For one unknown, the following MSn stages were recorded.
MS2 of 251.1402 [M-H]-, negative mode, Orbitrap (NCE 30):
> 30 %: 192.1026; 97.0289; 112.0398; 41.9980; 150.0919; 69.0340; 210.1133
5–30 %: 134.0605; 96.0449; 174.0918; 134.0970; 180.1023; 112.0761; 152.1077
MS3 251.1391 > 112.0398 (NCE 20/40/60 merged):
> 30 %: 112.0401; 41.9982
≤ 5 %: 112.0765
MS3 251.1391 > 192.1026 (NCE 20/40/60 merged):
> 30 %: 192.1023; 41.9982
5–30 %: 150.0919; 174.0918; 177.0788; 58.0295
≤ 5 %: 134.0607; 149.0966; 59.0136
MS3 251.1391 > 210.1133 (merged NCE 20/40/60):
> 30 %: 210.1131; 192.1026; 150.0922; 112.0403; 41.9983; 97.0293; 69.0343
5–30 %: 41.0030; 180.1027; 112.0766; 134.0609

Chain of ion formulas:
C13H19N2O3- -(C8H13NO)-> C5H6NO2-
C13H19N2O3- -(C2H5NO)-> C11H14NO2-
C13H19N2O3- -(C2H3N)-> C11H16NO3-
{"formula": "C13H20N2O3", "smiles": "Cc1noc(C)c1CC(=O)NC1(CO)CCCC1"}
